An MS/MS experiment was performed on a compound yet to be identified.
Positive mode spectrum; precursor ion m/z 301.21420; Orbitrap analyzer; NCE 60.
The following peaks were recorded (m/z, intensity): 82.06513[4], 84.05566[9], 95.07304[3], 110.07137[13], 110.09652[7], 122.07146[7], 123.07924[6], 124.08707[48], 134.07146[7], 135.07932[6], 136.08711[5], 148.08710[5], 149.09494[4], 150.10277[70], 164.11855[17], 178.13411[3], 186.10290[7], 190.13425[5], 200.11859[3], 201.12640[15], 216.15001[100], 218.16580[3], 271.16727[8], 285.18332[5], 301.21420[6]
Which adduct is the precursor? [M+H]+. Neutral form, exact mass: 300.2062. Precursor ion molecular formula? C16H25N6+. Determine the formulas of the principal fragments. 271.16727 C14H19N6+, 216.15001 C13H18N3+, 201.12640 C12H15N3+, 164.11855 C9H14N3+, 150.10277 C8H12N3+, 124.08707 C6H10N3+, 110.07137 C5H8N3+, 84.05566 C3H6N3+. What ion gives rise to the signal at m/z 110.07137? C5H8N3+. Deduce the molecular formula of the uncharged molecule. C16H24N6. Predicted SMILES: Cn1cnnc1C1CCN(c2nccc(C(C)(C)C)n2)CC1.
